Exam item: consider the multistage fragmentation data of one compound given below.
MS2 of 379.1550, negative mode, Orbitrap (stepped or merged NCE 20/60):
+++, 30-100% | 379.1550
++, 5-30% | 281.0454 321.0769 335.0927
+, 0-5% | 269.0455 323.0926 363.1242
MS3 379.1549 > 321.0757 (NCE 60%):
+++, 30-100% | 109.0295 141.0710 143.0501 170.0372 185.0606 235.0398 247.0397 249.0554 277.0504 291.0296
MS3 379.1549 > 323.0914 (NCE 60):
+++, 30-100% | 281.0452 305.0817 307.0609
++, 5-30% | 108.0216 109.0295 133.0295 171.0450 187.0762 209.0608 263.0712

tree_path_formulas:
C23H23O5- -(C4H10)-> C19H13O5-
C23H23O5- -(C4H8)-> C19H15O5-
Q: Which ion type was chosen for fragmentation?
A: [M-H]-
Q: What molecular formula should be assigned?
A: C23H24O5
Q: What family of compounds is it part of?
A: Organoheterocyclic compounds / Benzopyrans
Q: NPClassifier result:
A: Shikimates and Phenylpropanoids; Xanthones
Q: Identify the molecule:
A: 8-Desoxygartanin
Q: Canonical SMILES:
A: CC(C)=CCc1c(O)c(CC=C(C)C)c2oc3c(O)cccc3c(=O)c2c1O
